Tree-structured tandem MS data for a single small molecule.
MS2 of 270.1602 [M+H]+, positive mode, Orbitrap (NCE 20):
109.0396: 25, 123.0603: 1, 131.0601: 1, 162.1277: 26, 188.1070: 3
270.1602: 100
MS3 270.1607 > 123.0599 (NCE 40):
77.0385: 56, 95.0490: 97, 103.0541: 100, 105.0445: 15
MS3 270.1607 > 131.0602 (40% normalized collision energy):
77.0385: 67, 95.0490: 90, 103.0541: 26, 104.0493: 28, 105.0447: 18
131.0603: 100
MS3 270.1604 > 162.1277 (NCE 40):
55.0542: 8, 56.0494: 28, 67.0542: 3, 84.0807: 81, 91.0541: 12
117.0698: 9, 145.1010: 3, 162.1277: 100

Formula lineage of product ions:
C16H20N3O+ -(C5H4N2O)-> C11H16N+
Molecular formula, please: C16H19N3O. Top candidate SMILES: C1(c2ccccc2)CCN(C(=O)c2cn[nH]c2C)CC1.
